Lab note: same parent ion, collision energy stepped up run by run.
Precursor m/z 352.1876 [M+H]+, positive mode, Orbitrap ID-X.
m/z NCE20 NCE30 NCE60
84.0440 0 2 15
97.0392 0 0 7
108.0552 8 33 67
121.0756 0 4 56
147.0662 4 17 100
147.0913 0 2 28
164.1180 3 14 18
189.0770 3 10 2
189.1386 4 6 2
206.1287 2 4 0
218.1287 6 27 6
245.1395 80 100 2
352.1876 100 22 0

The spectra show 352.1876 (C18H22N7O+) as the strongest signal at low energy, with 147.0662 (C7H7N4+) taking its place at high energy.
FRAGMENTS	245.1395 C13H17N4O+; 218.1287 C12H16N3O+; 189.0770 C9H9N4O+; 164.1180 C9H14N3+; 147.0913 C9H11N2+; 147.0662 C7H7N4+; 121.0756 C7H9N2+; 84.0440 C4H6NO+
FORMULA	C18H21N7O
SMILES	n1ccn2c(NCCC(=O)N3CCN(c4ccccn4)CC3)cnc2c1
NAME	3-({IMIDAZO[1,2-A]PYRAZIN-3-YL}AMINO)-1-[4-(PYRIDIN-2-YL)PIPERAZIN-1-YL]PROPAN-1-ONE
